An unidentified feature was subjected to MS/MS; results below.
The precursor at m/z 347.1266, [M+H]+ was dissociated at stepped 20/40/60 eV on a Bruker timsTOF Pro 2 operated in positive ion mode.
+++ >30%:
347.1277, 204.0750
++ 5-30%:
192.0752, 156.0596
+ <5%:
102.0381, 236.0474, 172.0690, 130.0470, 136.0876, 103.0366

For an [M+H]+ ion, the uncharged species has mass 347.1266 - 1.0073 = 346.1193 Da.
Even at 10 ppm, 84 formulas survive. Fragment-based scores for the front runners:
C10H18F4N6OS -1.6 ppm, 100%
C13H17F3N6S +1.7 ppm, 100%
C15H23FN2O2S2 +2.4 ppm, 98%
Result: C13H17F3N6S (+1.7 ppm, RDBE 7). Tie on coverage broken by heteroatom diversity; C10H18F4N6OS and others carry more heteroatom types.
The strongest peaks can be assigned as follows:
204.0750 C8H9F3N3+, loss of C5H9N3S
192.0752 C7H9F3N3+, loss of C6H9N3S
156.0596 C6H10N3S+, loss of C7H8F3N3
Substructure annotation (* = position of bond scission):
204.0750 *Cc1nnc2n1CCC(C(F)(F)F)C2
192.0752 *c1nnc2n1CCC(C(F)(F)F)C2
156.0596 *CNc1nc(C(C)C)ns1
The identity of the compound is C1Cn2c(CNc3nc(C(C)C)ns3)nnc2CC1C(F)(F)F, formula C13H17F3N6S.
